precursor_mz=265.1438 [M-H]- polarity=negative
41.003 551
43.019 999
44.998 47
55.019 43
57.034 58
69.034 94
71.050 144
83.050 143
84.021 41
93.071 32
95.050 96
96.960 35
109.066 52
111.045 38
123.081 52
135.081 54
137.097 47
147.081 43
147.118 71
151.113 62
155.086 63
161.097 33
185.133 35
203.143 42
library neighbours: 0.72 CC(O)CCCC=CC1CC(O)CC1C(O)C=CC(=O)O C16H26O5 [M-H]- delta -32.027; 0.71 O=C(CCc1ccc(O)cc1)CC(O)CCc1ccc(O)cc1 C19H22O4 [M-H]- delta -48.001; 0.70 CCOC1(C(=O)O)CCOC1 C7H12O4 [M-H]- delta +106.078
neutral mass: 266.1518
candidate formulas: C10H23ClN4O2 (+0.5 ppm), C9H23N4O3P (+1.1 ppm), C13H24F2OS (-1.9 ppm), C16H23FS (+2.4 ppm), C15H22O4 (-2.8 ppm); 6 CHNOPSFCl formulas within 5 ppm
formula: C15H22O4
class: Oxanes
groups: carboxylic acid, alcohol
name: 2-((1S,3aR,4S,6S,7R,8aR)-1-Hydroxy-4,8a-dimethyloctahydro-1H-3a,6-epoxyazulen-7-yl)prop-2-enoic acid
smiles: C=C(C(=O)O)C1CC2(C)C(O)CCC23OC1CC3C
instrument: Orbitrap ID-X
collision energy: NCE 60
